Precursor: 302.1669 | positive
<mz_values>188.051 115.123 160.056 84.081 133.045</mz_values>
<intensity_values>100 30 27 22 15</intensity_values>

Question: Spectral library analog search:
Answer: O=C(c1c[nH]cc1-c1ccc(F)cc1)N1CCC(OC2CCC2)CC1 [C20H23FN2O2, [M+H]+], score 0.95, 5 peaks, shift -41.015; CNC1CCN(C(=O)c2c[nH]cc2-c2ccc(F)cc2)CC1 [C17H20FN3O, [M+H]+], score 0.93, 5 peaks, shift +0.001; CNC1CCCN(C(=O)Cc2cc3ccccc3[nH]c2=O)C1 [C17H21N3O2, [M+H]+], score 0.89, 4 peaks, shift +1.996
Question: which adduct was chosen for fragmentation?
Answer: [M+H]+
Question: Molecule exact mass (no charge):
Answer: 301.1590
Question: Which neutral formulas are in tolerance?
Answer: C17H20FN3O (+1.9 ppm), C15H25FNO2P (-3.6 ppm), C10H17F2N9 (+7.1 ppm); 21 CHNOPSFCl formulas within 10 ppm
Question: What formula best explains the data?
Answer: C17H20FN3O
Question: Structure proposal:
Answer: N1(C(=O)c2c[nH]cc2-c2ccc(F)cc2)CCC(CNC)C1
Question: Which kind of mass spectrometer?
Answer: Bruker timsTOF Pro 2
Question: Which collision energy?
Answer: 40 eV
Question: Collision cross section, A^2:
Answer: 165.6
